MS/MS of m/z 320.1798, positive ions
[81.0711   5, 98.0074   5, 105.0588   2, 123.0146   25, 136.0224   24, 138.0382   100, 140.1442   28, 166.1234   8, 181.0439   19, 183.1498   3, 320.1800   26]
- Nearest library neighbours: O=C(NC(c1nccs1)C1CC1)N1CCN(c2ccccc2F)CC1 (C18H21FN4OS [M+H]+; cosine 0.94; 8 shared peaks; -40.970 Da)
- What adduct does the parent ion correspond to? [M+H]+
- What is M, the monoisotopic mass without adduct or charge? 319.1718
- What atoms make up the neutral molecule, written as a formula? C17H25N3OS
- Major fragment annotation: 181.0439 C8H9N2OS+, 166.1234 C10H16NO+, 140.1442 C9H18N+, 138.0382 C7H8NS+, 136.0224 C7H6NS+, 123.0146 C6H5NS+, 98.0074 C4H4NS+, 81.0711 C6H9+
- Proposed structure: C1CCC2(CC1)CCN(C(=O)NC(c1nccs1)C1CC1)C2
- Instrument: Bruker timsTOF Pro 2
- Energy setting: 20/40/60 eV combined
- CCS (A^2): 179.7
